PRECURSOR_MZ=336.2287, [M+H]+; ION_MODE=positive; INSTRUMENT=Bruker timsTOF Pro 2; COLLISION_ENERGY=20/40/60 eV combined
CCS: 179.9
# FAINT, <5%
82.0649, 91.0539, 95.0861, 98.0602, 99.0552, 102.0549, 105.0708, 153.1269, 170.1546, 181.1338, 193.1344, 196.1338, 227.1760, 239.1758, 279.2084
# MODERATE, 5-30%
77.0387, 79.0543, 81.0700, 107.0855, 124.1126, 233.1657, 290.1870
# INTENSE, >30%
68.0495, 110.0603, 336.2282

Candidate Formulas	C18H29N3O3 (+1.6 ppm), C13H30ClN7O (+4.1 ppm), C18H32ClF2N (+6.8 ppm), C13H27F2N7O (-9.2 ppm); 16 CHNOPSFCl formulas within 10 ppm
Formula	C18H29N3O3
Fragments	290.1870 C16H24N3O2+, 124.1126 C8H14N+, 110.0603 C6H8NO+, 107.0855 C8H11+, 81.0700 C6H9+, 79.0543 C6H7+, 77.0387 C6H5+, 68.0495 C4H6N+
Neutral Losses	C2H6O (ethanol) to 290.1870
Groups	urea
Smiles	CCOC1CC(NC(=O)N(C)Cc2c(C)noc2C)C12CCCC2
